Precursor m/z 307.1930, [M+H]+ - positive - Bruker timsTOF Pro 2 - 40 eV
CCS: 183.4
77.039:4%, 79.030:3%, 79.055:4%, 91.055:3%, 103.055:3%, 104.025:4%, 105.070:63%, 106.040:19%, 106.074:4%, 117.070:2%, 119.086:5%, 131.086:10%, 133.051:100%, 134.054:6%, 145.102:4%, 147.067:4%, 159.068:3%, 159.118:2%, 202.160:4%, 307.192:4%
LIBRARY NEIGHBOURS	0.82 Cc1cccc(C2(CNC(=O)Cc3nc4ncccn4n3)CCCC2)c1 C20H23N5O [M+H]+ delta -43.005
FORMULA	C19H22N4
PRECURSOR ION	C19H23N4+
FRAGMENTS	133.051 C6H5N4+; 106.040 C5H4N3+; 105.070 C8H9+
DIAGNOSTIC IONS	77.039 = phenyl
RDBE	11
SMILES	Cc1ccc(CCC2CCN(c3cnc(C#N)cn3)CC2)cc1
